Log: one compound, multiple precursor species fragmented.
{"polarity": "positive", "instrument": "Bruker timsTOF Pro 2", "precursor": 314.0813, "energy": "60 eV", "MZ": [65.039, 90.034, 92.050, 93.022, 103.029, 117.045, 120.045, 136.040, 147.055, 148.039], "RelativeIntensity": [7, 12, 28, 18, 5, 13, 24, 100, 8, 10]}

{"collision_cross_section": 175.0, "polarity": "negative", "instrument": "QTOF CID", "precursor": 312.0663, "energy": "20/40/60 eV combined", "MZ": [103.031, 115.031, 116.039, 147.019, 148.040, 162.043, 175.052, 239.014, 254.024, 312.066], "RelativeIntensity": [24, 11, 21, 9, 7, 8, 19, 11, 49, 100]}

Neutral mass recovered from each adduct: 313.0740 from 314.0813 as [M+H]+, 313.0736 from 312.0663 as [M-H]-.
Q: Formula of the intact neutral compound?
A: C12H15N3O5S
Q: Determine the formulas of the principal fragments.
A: from the [M+H]+ precursor, 147.055 C8H7N2O+; 117.045 C7H5N2+
Q: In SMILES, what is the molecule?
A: COC(=O)c1ccc2c(S(=O)(=O)NCC(C)O)ncn2c1
